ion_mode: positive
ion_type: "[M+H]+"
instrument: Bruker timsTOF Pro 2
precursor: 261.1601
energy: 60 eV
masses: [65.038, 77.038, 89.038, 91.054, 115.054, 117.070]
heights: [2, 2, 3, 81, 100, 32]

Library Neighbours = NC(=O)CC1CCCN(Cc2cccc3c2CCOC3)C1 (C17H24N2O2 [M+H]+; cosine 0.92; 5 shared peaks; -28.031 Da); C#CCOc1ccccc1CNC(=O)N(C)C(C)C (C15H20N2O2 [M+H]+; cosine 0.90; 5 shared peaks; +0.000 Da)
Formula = C15H20N2O2
Smiles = NC(=O)C1(O)CCCN(CC=Cc2ccccc2)C1
